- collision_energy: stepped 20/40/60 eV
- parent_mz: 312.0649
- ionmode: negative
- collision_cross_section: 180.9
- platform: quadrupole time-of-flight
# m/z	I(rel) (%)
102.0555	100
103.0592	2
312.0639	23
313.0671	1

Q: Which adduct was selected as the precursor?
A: [M-H]-
Q: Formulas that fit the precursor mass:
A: C14H16ClNO5 (+1.5 ppm), C13H16NO6P (+2.1 ppm), C10H9F2N7O3 (-4.2 ppm), C13H17ClN3O2P (-8.0 ppm); 60 CHNOPSFCl formulas within 10 ppm
Q: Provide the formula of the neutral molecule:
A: C14H16ClNO5
Q: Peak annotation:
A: 102.0555 C4H8NO2-
Q: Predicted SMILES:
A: CC(C)(NC(=O)Cc1cc(Cl)c2c(c1)OCCO2)C(=O)O
Q: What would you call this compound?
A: 2-[2-(8-chloro-2,3-dihydro-1,4-benzodioxin-6-yl)acetamido]-2-methylpropanoic acid
